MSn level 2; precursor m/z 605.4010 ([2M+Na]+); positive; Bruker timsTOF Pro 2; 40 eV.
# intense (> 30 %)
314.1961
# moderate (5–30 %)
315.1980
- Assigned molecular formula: C15H25N5O
- Calculated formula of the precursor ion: C30H50N10NaO2+
